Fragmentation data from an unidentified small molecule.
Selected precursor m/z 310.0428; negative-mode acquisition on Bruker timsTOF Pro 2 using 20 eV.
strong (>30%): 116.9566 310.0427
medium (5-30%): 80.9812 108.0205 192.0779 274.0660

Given [M-H]-, one obtains M = 310.0428 + 1.0073 = 311.0501 Da.
Taking C13H14ClN3O2S from the 70 candidates at 10 ppm (+1.8 ppm error, RDBE 8).
Identify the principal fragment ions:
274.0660 C13H12N3O2S-, loss of hydrogen chloride (ClH)
192.0779 C9H10N3O2-, loss of C4H3ClS
116.9566 C4H2ClS-, loss of C9H11N3O2
108.0205 C4H2N3O-, loss of C9H11ClOS
80.9812 C4HS-, loss of C9H12ClN3O2
Which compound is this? 5-chloro-N-{1-[(oxolan-2-yl)methyl]-1H-pyrazol-4-yl}thiophene-2-carboxamide, C13H14ClN3O2S, SMILES O=C(Nc1cnn(CC2CCCO2)c1)c1ccc(Cl)s1.
